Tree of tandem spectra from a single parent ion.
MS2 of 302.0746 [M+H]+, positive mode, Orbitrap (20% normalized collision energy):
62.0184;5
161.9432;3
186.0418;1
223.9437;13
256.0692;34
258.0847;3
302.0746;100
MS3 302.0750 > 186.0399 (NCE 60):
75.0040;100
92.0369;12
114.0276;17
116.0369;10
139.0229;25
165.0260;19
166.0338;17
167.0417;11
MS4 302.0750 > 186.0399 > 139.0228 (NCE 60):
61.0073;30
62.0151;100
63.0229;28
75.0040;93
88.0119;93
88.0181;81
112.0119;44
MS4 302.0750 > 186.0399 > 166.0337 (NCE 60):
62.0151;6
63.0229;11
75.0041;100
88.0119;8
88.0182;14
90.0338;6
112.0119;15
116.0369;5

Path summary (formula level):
C12H11F3N3O3+ -(C4H6NO3)-> C8H5F3N2+ -(CH2FN)-> C7H3F2N+
C12H11F3N3O3+ -(C4H6NO3)-> C8H5F3N2+ -(FH)-> C8H4F2N2+
Question: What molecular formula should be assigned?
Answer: C12H10F3N3O3
Question: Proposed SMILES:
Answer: CC(NC(=O)c1ccn2cc(C(F)(F)F)nc2c1)C(=O)O
